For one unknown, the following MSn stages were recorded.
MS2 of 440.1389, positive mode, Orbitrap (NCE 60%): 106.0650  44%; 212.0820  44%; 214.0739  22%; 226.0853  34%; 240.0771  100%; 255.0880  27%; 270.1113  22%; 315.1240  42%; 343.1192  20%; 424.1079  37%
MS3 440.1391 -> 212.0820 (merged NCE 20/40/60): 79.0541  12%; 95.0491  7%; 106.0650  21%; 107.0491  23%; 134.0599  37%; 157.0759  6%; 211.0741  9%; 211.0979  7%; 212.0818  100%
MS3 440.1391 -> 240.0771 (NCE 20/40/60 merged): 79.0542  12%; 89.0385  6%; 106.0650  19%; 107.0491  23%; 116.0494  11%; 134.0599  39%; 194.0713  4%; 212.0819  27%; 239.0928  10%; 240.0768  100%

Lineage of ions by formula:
C21H22N5O4S+ -(C9H12N2O3S)-> C12H10N3O+
C21H22N5O4S+ -(C8H12N2O2S)-> C13H10N3O2+
Adduct: [M+H]+
Formula: C21H21N5O4S
Smiles: COc1ccc(-c2cnc3ccc(NCc4ccc(S(N)(=O)=O)cc4)nn23)cc1OC
Name: IRAK inhibitor 3
